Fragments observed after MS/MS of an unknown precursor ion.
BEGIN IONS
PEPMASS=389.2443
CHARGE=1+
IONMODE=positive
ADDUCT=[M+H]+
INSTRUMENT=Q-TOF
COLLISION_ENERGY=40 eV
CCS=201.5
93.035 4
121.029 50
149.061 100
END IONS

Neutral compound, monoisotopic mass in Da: 388.2362
Calculated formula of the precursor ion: C22H33N2O4+
What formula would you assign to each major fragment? 149.061 C9H9O2+, 121.029 C7H5O2+, 93.035 C6H5O+
Any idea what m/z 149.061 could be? C9H9O2+
Neutral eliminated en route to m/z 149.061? C13H24N2O2
Top-ranked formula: C22H32N2O4
What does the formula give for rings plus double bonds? 8
Groups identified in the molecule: amide; alcohol; benzene ring; piperidine
Structure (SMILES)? CCOc1ccc(C(=O)N2CCC(NC(=O)CC3(O)CCCCC3)CC2)cc1
